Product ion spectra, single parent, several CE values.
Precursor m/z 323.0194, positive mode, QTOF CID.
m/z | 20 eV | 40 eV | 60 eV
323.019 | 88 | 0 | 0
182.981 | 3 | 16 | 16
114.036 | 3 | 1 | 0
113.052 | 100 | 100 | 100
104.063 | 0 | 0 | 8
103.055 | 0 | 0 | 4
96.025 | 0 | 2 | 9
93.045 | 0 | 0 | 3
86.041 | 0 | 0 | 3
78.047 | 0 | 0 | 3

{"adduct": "[M+H]+", "formula": "C14H12BrFN2O", "smiles": "Cc1cc(Br)ccc1CC(=O)Nc1ccncc1F"}
